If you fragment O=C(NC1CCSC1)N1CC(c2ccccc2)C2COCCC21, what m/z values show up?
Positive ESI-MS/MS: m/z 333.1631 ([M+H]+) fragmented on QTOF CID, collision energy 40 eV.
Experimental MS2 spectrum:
strong (>30%): 117.071 [C9H9+] 128.050 [C9H6N+] 129.070 [C10H9+] 141.071 [C11H9+] 143.086 [C11H11+] 169.102 [C13H13+]
medium (5-30%): 91.055 [C7H7+] 128.063 [C10H8+] 146.061 [C9H8NO+] 154.078 [C12H10+] 155.086 [C12H11+] 157.102 [C12H13+]
